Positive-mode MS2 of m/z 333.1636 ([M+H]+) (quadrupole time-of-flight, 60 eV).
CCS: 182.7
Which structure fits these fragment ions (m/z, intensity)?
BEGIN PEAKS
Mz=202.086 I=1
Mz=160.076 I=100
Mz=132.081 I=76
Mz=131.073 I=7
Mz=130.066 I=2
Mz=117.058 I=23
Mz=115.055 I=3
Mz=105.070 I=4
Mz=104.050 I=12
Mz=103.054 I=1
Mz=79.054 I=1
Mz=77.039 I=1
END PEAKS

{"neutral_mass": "332.1558", "precursor_ion": "C18H25N2O2S+", "fragments": "160.076 C10H10NO+, 132.081 C9H10N+, 117.058 C8H7N+", "formula": "C18H24N2O2S", "rdbe": "8", "groups": "amide; thioether; benzene ring", "smiles": "CC(=O)N1CCCc2cc(C(=O)N3CCSC(C)C3C)ccc21"}
